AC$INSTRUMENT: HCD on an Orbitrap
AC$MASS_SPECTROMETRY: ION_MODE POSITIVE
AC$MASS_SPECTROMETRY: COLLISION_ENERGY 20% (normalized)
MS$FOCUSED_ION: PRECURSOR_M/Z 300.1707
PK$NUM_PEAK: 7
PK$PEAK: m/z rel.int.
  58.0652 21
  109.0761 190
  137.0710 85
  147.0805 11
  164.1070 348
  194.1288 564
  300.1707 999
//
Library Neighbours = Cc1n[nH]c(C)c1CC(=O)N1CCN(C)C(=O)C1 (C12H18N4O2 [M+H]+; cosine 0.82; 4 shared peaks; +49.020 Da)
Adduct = [M+H]+
Candidate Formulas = C17H21N3O2 (+0.2 ppm), C8H23FN7O2P (-0.2 ppm), C12H22ClN7 (+3.0 ppm); 11 CHNOPSFCl formulas within 5 ppm
Formula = C17H21N3O2
Fragments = 194.1288 C10H16N3O+, 164.1070 C10H14NO+, 137.0710 C7H9N2O+, 109.0761 C6H9N2+
Smiles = c1ccc2c(c1)CN(C(=O)Cc1c(C)n[nH]c1C)CC(C)O2
